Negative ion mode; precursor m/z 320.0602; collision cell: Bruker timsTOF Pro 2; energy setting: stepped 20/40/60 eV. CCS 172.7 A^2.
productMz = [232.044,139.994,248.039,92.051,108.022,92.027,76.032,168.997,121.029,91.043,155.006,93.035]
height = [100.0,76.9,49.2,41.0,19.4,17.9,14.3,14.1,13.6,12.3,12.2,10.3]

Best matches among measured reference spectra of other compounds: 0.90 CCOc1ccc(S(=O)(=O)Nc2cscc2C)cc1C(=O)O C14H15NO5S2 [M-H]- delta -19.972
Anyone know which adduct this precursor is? [M-H]-
Which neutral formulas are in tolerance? C15H15NO5S (+1.2 ppm), C10H18F3NO3S2 (-1.7 ppm), C18H12ClN3O (+1.8 ppm), C7H11F4N5O5 (-6.7 ppm), C8H20NO8PS (+8.6 ppm); 71 CHNOPSFCl formulas within 10 ppm
Which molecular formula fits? C15H15NO5S
Exercise: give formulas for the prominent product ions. 248.039 C12H10NO3S-, 232.044 C12H10NO2S-, 139.994 C6H4O2S-
Substructures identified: carboxylic acid, aniline nitrogen, sulfonamide, benzene ring
Please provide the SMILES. CCOc1ccc(S(=O)(=O)Nc2ccccc2)cc1C(=O)O
